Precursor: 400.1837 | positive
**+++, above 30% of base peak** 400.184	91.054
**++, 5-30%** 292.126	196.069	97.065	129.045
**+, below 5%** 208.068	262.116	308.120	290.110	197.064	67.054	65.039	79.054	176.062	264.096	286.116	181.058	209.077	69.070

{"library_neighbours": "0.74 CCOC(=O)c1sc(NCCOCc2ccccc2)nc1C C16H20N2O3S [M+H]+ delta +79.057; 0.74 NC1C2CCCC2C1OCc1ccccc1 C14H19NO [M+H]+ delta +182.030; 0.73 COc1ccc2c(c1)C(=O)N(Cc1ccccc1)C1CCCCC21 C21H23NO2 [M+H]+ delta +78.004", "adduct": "[M+H]+", "neutral_mass": "399.1758", "candidate_formulas": "C23H27FNO2P (+0.2 ppm), C22H23F2N3O2 (+1.5 ppm), C10H26F4N7O3P (-1.7 ppm), C27H23F2N (-8.6 ppm); 93 CHNOPSFCl formulas within 10 ppm", "formula": "C22H23F2N3O2", "fragments": "308.120 C15H16F2N3O2+, 292.126 C15H16F2N3O+, 262.116 C14H14F2N3+, 208.068 C10H8F2N3+, 196.069 C9H8F2N3+, 129.045 C8H5N2+, 97.065 C6H9O+, 91.054 C7H7+", "diagnostic_ions": "91.054 = benzyl/tropylium", "rdbe": "12", "smiles": "OC1(CN(Cc2ccccc2)c2nc(C(F)F)nc3ccccc23)CCOCC1", "name": "4-({benzyl[2-(difluoromethyl)quinazolin-4-yl]amino}methyl)oxan-4-ol", "instrument": "Bruker timsTOF Pro 2", "collision_energy": "20/40/60 eV combined", "ccs": "193.8"}
